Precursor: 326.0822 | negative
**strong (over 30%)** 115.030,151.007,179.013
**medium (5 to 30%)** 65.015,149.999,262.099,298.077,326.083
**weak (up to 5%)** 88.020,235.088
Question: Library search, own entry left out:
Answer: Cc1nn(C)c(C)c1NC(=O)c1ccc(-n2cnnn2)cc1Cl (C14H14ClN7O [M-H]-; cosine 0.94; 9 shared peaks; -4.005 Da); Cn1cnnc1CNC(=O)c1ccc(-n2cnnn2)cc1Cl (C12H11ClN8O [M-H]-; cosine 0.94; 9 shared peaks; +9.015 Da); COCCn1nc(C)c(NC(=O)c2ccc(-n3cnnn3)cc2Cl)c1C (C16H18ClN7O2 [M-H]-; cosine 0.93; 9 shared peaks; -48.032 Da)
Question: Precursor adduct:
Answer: [M-H]-
Question: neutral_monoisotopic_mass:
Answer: 327.0887
Question: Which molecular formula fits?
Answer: C16H14ClN5O
Question: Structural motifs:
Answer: amide; benzene ring; aryl chloride
Question: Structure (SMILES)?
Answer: Cc1cc(C)cc(NC(=O)c2ccc(-n3cnnn3)cc2Cl)c1
Question: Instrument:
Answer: Bruker timsTOF Pro 2
Question: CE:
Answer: stepped 20/40/60 eV
Question: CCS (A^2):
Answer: 184.0
